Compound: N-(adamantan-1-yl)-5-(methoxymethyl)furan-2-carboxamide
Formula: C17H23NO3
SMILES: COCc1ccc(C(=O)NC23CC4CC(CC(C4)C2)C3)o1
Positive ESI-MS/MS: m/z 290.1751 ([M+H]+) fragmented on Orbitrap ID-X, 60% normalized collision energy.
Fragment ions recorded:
strong [above 30% of base peak]:
93.070 [C7H9+]	135.117 [C10H15+]
medium [5-30%]:
53.038 [C4H5+]	55.054 [C4H7+]	67.054 [C5H7+]	79.054 [C6H7+]	81.070 [C6H9+]	83.049 [C5H7O+]	107.049	107.086 [C8H11+]
weak [below 5%]:
59.049	81.033 [C5H5O+]	84.080	91.054
